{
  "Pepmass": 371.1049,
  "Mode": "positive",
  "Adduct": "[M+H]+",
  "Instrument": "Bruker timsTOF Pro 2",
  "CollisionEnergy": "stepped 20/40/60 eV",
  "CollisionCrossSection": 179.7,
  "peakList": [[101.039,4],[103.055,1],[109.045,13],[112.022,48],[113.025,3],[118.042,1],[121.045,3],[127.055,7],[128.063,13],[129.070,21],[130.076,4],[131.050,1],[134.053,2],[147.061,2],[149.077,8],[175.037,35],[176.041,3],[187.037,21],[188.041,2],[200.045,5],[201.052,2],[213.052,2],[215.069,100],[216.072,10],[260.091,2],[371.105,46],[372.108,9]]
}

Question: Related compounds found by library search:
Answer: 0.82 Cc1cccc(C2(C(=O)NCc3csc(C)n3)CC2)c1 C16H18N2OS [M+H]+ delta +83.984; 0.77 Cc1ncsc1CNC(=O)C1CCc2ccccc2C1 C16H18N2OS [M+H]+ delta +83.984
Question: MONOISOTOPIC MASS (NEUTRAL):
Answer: 370.0963
Question: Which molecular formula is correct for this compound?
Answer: C17H17F3N2O2S
Question: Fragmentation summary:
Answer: 215.069 C11H10F3O+, 187.037 C9H6F3O+, 175.037 C8H6F3O+
Question: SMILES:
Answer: CC(NC(=O)C1(c2cccc(OC(F)(F)F)c2)CCC1)c1nccs1
